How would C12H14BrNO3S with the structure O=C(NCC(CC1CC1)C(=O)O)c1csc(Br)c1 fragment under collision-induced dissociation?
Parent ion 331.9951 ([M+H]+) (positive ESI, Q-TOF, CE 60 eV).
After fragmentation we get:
peak	m/z	intensity
1	65.0390	2
2	66.0456	2
3	77.0388	7
4	79.0551	21
5	80.9796	3
6	81.0710	12
7	81.9875	100
8	84.0028	8
9	123.0254	2
10	160.9064	5
11	160.9097	10
12	162.9039	32
13	164.9201	2
14	188.9015	74
CCS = 165.8
